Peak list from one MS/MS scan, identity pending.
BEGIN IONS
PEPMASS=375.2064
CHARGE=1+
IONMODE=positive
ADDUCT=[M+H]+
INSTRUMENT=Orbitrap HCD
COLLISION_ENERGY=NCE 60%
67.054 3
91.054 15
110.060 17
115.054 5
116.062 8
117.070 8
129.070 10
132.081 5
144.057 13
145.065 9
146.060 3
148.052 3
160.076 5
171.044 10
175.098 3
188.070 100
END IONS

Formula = C24H26N2O2
Smiles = O=C1CCCc2cc(C(=O)N3CC(c4ccccc4)C4CCCC43)ccc2N1
